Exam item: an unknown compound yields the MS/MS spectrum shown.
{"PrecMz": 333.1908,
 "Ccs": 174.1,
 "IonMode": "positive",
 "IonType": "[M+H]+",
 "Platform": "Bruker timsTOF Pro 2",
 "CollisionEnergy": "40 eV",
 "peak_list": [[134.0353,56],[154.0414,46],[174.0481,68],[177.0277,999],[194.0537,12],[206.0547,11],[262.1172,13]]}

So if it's [M+H]+, the molecule itself is 333.1908 - 1.0073 = 332.1835 Da.
formula_candidates=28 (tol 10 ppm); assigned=C15H23F3N4O; error=+3.4 ppm; rdbe=5
Observed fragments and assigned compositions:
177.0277 C6H4F3N2O+, loss of C9H20N2
174.0481 C6H6F2N3O+, loss of C9H18FN
154.0414 C6H5FN3O+, loss of C9H19F2N
134.0353 C6H4N3O+, loss of C9H20F3N
Result: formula C15H23F3N4O, SMILES CC(C)C(CNC(=O)c1cn(C)nc1C(F)(F)F)N1CCCC1
Stereochemistry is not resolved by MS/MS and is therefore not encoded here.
